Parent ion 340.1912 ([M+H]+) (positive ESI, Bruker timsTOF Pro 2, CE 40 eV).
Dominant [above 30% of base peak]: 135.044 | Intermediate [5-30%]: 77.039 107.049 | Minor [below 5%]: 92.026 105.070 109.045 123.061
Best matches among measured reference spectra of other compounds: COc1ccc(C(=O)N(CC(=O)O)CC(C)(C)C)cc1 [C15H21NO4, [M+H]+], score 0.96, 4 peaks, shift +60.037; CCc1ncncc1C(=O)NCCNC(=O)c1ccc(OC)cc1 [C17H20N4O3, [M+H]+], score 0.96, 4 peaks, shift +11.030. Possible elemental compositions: C21H25NO3 (+1.4 ppm), C18H29NO3S (-8.5 ppm), C19H24F3NO (+8.6 ppm), C17H21N7O (+9.3 ppm); 33 CHNOPSFCl formulas within 10 ppm. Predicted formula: C21H25NO3. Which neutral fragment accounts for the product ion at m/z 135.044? C13H19NO. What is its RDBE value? 10. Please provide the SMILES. COc1ccc(C(=O)NCC2(c3ccccc3C)CCOCC2)cc1. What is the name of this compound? 4-methoxy-N-{[4-(2-methylphenyl)oxan-4-yl]methyl}benzamide.
